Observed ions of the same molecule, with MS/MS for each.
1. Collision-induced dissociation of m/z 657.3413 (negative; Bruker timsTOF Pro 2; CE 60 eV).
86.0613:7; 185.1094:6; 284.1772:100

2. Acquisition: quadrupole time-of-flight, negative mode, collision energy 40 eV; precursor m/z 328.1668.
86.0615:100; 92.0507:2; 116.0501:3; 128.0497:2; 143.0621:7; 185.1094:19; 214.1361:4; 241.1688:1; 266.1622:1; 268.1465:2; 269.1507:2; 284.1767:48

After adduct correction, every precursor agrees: 329.1743 from 657.3413 as [2M-H]-, 329.1741 from 328.1668 as [M-H]-.
Molecular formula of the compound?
C18H23N3O3
Which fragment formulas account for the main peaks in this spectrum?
from the [M-H]- precursor, 284.1767 C17H22N3O-; 214.1361 C13H16N3-; 185.1094 C12H13N2-; 143.0621 C9H7N2-; 86.0615 C4H8NO-
Suggested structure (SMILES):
CC(C)c1nn(-c2ccccc2)cc1CNC(=O)C(C)(C)C(=O)O
